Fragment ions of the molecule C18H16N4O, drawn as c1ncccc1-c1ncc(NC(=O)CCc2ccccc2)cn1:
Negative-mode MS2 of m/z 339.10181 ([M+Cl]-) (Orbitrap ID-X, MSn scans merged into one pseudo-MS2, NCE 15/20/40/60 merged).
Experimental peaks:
m/z 303.12498:100,211.06252:10,171.06752:58,156.05668:6,144.05678:19,117.04597:2,41.99835:10.
